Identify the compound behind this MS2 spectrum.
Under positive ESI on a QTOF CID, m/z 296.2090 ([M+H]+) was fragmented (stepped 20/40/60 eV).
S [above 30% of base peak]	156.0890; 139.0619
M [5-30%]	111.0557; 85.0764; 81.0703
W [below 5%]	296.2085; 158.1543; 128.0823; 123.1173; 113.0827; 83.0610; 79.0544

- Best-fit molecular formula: C14H25N5O2
- What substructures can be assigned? alcohol, urea
- Putative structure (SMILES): Cc1c(NC(=O)NC(C)(CO)C2CCCCC2)nnn1C
- What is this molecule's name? 1-(2-cyclohexyl-1-hydroxypropan-2-yl)-3-(1,5-dimethyl-1H-1,2,3-triazol-4-yl)urea
